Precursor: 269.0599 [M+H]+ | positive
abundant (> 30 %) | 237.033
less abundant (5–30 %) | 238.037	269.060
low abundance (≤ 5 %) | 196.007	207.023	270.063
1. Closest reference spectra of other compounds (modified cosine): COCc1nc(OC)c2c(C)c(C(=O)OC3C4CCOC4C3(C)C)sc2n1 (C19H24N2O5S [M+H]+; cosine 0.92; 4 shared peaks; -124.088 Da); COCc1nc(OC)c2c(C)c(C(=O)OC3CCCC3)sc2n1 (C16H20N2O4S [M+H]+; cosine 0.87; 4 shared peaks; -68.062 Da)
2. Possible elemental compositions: C11H10ClFN4O (-0.3 ppm), C11H12N2O4S (+3.2 ppm), C12H5FN6O (+6.5 ppm), C11H12F4OS (-7.0 ppm), C8H16N2O4S2 (-9.4 ppm); 39 CHNOPSFCl formulas within 10 ppm
3. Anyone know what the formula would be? C11H12N2O4S
4. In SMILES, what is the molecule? COCc1nc(OC)c2c(C)c(C(=O)O)sc2n1
5. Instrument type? Bruker timsTOF Pro 2
6. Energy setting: 20 eV
